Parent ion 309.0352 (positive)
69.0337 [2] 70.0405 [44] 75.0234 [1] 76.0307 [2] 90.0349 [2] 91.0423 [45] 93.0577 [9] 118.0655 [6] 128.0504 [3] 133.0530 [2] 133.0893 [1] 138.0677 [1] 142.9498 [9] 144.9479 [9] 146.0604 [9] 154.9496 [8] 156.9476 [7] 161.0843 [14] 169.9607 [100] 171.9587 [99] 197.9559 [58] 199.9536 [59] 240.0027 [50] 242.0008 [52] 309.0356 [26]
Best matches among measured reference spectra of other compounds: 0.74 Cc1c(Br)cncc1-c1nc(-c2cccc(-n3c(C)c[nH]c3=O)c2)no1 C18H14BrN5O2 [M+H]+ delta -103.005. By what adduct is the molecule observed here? [M+H]+. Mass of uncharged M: 308.0273. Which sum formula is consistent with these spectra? C12H13BrN4O. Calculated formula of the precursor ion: C12H14BrN4O+. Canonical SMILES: CC(CC(=O)Nc1ccc(Br)cc1)n1cncn1. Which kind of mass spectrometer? Bruker timsTOF Pro 2. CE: stepped 20/40/60 eV. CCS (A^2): 169.6.
